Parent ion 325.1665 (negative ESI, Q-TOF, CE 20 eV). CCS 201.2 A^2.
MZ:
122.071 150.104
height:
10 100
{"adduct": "[M-H]-", "formula": "C18H22N4O2", "precursor_ion": "C18H21N4O2-", "groups": "carboxylic acid; tertiary amine; benzene ring", "smiles": "Cn1c(CN2Cc3ccccc3C(C(=O)O)C2)nnc1C1CCC1"}
